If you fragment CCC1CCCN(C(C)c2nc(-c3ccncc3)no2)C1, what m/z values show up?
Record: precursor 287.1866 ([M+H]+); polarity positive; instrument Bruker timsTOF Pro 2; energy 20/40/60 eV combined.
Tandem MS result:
strong (>30%): 140.1440
medium (5-30%): 134.0607 106.0656 72.0810
weak (<5%): 287.1865 148.0513 105.0451 78.0344
Ion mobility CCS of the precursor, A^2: 173.3
